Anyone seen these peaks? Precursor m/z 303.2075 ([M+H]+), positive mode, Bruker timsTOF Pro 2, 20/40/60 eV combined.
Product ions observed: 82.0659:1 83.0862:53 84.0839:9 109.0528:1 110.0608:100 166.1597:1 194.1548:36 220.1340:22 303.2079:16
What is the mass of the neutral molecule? 302.1994
Give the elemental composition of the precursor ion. C18H27N2O2+
Fragment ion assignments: 194.1548 C12H20NO+, 110.0608 C6H8NO+, 83.0862 C6H11+
Label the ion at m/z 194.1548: C12H20NO+
Loss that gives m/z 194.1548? C6H7NO
Molecular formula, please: C18H26N2O2
How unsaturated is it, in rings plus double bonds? 7
Q: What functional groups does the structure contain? amide; pyridine; piperidine
Identified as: 2-cyclopropyl-2-methyl-1-{4-[(3-methylpyridin-4-yl)oxy]piperidin-1-yl}propan-1-one
SMILES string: C1CN(C(=O)C(C)(C)C2CC2)CCC1Oc1ccncc1C
